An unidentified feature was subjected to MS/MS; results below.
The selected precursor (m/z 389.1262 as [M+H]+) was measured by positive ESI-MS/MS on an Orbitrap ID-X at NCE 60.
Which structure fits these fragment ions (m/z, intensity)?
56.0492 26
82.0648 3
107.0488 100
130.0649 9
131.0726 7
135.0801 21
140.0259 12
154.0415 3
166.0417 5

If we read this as [M+H]+, the neutral should be 389.1262 - 1.0073 = 388.1189 Da.
formula_candidates=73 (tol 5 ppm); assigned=C20H21ClN2O4; error=-0.2 ppm; rdbe=11
Working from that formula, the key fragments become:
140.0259 C7H7ClN+, loss of C13H15NO4
135.0801 C9H11O+, loss of C11H11ClN2O3
130.0649 C9H8N+, loss of C11H14ClNO4
107.0488 C7H7O+, loss of C13H15ClN2O3; hydroxybenzyl
56.0492 C3H6N+, loss of C17H16ClNO4
Substructure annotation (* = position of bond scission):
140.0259 *CN(*)c1ccc(Cl)cc1
135.0801 *Cc1ccc(OCC)cc1
The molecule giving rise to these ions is CCOc1ccc(CC(=O)NCC2CN(c3ccc(Cl)cc3)C(=O)O2)cc1 (C20H21ClN2O4).
